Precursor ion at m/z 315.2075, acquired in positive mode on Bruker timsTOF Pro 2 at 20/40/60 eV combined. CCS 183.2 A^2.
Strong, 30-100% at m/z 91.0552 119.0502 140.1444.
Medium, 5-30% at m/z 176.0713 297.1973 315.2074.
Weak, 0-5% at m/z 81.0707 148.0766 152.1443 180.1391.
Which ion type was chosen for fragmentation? [M+H]+. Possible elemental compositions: C11H28ClFN6O (+1.6 ppm), C19H26N2O2 (+2.5 ppm), C9H27FN8OS (-3.3 ppm), C14H26F4N2O (+6.7 ppm); 18 CHNOPSFCl formulas within 10 ppm. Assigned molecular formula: C19H26N2O2. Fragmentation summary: 140.1444 C9H18N+; 119.0502 C8H7O+; 91.0552 C7H7+. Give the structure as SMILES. Cc1ccccc1C(=O)NCC(=O)N1CCC2(CCC(C)C2)C1.
